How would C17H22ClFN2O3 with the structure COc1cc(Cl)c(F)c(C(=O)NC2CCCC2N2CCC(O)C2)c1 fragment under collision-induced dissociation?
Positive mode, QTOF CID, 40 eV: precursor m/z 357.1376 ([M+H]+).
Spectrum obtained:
(186.996,100) "C8H5ClFO2+", (204.023,63) "C8H8ClFNO2+", (270.070,24) "C13H14ClFNO2+", (161.017,9) "C7H7ClFO+", (159.002,4) "C7H5ClFO+",
(154.123,3) "C9H16NO+", (145.994,3) "C6H4ClFO+"
CCS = 183.0
